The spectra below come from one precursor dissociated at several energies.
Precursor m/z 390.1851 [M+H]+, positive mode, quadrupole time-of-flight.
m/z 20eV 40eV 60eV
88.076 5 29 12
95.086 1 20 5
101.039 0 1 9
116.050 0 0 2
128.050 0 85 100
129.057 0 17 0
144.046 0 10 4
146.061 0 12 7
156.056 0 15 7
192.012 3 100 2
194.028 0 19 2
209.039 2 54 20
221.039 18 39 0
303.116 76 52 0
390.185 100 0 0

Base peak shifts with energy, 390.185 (C20H28N3O3S+) first, then 128.050 (C9H6N+) at the top of the ramp.
Question: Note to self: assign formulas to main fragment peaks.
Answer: 303.116 C16H19N2O2S+; 194.028 C9H8NO2S+; 192.012 C9H6NO2S+; 128.050 C9H6N+; 95.086 C7H11+; 88.076 C4H10NO+
Question: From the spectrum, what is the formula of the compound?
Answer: C20H27N3O3S
Question: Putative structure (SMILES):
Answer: O=S(=O)(NCC1(N2CCOCC2)CCCCC1)c1cccc2cnccc12
